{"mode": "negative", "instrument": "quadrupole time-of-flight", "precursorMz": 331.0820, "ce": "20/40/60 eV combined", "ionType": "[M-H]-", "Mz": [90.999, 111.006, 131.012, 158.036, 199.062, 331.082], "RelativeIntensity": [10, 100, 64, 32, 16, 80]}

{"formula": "C16H11F3N4O", "smiles": "c1ccc(NC(=O)c2cc(F)c(F)cc2F)cc1-n1cnnc1C"}
